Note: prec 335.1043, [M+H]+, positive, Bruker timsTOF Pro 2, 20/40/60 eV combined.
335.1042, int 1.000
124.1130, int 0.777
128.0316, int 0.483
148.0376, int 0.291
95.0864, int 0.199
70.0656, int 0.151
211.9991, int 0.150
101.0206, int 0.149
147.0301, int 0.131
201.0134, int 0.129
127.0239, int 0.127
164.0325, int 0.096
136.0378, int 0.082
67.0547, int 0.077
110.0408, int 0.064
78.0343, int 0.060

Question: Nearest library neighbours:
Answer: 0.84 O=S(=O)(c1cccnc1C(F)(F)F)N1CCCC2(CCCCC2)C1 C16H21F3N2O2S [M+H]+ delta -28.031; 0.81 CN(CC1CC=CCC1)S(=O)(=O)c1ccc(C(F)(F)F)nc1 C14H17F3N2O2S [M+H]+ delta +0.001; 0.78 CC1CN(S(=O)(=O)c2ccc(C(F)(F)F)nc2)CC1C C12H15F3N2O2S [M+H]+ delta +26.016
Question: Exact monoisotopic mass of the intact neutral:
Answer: 334.0963
Question: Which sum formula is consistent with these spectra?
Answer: C14H17F3N2O2S
Question: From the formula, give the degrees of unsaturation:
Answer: 6
Question: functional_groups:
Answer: sulfonamide, pyridine, trifluoromethyl
Question: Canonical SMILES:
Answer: CN(CC1CC=CCC1)S(=O)(=O)c1cccnc1C(F)(F)F
